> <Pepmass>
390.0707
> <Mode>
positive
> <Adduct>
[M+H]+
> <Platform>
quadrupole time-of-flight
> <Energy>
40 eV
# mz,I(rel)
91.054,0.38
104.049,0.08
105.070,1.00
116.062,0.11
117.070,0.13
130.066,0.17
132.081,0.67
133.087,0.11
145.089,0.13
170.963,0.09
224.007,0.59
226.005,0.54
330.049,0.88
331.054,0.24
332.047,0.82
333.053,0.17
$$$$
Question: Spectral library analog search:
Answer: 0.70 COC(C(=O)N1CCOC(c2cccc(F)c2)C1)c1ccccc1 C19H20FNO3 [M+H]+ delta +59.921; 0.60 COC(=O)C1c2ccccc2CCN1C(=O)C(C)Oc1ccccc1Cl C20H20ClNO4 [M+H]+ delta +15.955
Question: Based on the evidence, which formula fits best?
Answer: C19H20BrNO3
Question: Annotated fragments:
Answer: 330.049 C17H17BrNO+; 224.007 C10H11BrN+; 132.081 C9H10N+; 105.070 C8H9+; 91.054 C7H7+
Question: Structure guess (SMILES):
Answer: COC(C(=O)N1CCOC(c2ccc(Br)cc2)C1)c1ccccc1
Question: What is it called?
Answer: 1-[2-(4-bromophenyl)morpholin-4-yl]-2-methoxy-2-phenylethan-1-one
